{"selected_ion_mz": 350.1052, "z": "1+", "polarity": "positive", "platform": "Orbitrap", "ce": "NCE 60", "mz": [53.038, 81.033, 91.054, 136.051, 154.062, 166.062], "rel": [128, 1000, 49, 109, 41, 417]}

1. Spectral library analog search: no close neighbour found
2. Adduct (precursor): [M+H]+
3. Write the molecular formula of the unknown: C17H19NO5S
4. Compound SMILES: COc1cc(C2SCC(=O)N2Cc2ccco2)cc(OC)c1OC
